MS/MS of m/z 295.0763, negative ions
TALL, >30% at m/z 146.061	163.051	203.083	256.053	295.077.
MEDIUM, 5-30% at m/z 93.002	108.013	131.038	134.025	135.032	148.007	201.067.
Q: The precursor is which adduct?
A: [M-H]-
Q: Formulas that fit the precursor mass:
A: C13H16N2O4S (+1.7 ppm), C11H18FO6P (+3.6 ppm), C14H9FN6O (+4.7 ppm); 50 CHNOPSFCl formulas within 10 ppm
Q: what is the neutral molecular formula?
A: C13H16N2O4S
Q: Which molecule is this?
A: 2-ethanesulfonamido-N-[3-(prop-2-yn-1-yloxy)phenyl]acetamide
Q: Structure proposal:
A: c1c(NC(=O)CNS(=O)(=O)CC)cccc1OCC#C
Q: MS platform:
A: Bruker timsTOF Pro 2
Q: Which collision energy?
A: 20 eV
Q: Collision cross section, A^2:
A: 172.2
